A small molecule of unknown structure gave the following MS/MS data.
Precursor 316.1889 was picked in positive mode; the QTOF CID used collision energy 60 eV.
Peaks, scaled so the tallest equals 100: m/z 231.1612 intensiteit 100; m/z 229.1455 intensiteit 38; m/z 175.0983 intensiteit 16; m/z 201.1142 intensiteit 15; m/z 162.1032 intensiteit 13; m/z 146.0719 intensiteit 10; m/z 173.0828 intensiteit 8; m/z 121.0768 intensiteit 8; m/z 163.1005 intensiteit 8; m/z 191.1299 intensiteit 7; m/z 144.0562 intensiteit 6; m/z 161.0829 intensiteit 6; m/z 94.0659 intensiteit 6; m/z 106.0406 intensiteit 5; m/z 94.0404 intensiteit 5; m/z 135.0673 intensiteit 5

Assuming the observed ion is [M+H]+, M is 316.1889 - 1.0073 = 315.1816 Da.
Of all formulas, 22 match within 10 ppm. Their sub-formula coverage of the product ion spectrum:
C12H22FN7O2 -0.9 ppm, 76%
C15H21N7O +2.7 ppm, 100%
C10H21F4N7 +6.9 ppm, 39%
C14H25N3O5 +7.0 ppm, 85%
C16H26FNO4 -9.4 ppm, 80%
Of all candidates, C15H21N7O explains the product ions best (+2.7 ppm, RDBE 9).
Candidate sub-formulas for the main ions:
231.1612 C13H19N4+, loss of C2H3N3O
229.1455 C13H17N4+, loss of C2H5N3O
201.1142 C11H13N4+, loss of C4H9N3O
191.1299 C10H15N4+, loss of C5H7N3O
175.0983 C9H11N4+, loss of C6H11N3O
173.0828 C9H9N4+, loss of C6H13N3O
163.1005 C8H11N4+, loss of C7H11N3O
162.1032 C9H12N3+, loss of C6H10N4O
146.0719 C8H8N3+, loss of C7H14N4O
These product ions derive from OC1CN(c2ccnc(N3CCCCC3)n2)CC1n1ccnn1, molecular formula C15H21N7O.
